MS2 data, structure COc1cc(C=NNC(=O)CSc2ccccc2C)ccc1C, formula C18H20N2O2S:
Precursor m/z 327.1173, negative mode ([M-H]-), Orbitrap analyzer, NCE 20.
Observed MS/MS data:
mid-size peaks (5–30 %): [163.0216 [C9H7OS-] / 163.0870 [C9H11N2O-] / 253.1333 / 281.1283]
big peaks (> 30 %): [123.0267 [C7H7S-] / 180.0479 [C9H10NOS-] / 327.1163 [C18H19N2O2S-]]
